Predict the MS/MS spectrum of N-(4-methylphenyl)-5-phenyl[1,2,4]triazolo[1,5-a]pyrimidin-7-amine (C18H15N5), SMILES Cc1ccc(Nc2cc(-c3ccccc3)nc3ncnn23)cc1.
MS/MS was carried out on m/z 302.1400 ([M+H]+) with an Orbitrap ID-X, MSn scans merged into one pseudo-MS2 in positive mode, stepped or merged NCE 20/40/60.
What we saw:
**above 30% of base peak** 103.0415	171.0665	302.1401 [C18H16N5+]
**5-30%** 40.0182	50.0151	63.0228	66.0463	76.0307 [C6H4+]	77.0384 [C6H5+]	89.0384 [C7H5+]	91.0541 [C7H7+]	116.0493	143.0602	218.0965	260.1182
